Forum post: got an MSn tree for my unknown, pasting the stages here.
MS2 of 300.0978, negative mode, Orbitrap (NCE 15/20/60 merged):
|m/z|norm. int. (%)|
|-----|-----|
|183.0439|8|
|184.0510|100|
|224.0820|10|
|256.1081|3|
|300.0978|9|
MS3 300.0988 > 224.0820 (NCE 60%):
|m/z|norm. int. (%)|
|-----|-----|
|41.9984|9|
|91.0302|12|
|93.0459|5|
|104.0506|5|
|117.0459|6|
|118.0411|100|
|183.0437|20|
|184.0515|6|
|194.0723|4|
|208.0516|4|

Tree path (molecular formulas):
C15H14N3O4- -(C2H4O3)-> C13H10N3O-
- Adduct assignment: [M-H]-
- What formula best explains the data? C15H15N3O4
- Can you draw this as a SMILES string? COCCCn1c(C(=O)O)cc2c(=O)n3ccccc3nc21
